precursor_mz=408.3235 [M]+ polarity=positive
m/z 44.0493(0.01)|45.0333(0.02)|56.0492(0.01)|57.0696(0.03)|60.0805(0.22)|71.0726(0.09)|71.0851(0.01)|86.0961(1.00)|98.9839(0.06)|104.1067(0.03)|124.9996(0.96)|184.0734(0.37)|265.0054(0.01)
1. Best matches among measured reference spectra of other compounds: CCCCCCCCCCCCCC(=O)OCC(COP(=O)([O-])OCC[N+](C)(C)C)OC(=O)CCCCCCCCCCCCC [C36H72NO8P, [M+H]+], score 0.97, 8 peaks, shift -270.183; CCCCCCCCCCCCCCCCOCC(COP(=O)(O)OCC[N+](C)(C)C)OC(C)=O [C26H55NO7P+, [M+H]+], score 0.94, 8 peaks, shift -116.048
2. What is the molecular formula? C21H47NO4P+
3. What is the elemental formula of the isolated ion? C21H47NO4P+
4. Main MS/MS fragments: 184.0734 C5H15NO4P+; 124.9996 C2H6O4P+; 86.0961 C5H12N+
5. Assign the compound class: Quaternary ammonium salts
6. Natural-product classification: Fatty acids / Glycerophospholipids / Glycerophosphocholines
7. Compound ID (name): Miltefosine
8. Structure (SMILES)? CCCCCCCCCCCCCCCCOP(=O)(O)OCC[N+](C)(C)C
9. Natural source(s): Xenorhabdus nematophila, Carica papaya
10. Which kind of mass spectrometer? Orbitrap ID-X
11. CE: NCE 45%
